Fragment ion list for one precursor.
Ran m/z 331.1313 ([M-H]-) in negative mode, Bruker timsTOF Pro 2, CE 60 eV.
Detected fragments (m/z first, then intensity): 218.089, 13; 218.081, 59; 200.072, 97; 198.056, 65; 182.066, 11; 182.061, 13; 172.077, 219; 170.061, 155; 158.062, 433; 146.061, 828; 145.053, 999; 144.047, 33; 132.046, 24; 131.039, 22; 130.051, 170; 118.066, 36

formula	C17H20N2O5
smiles	C(=O)(O)C1COCCN1C(=O)CCCc1ccc2c(c1)CC(=O)N2
name	4-[4-(2-oxo-2,3-dihydro-1H-indol-5-yl)butanoyl]morpholine-3-carboxylic acid
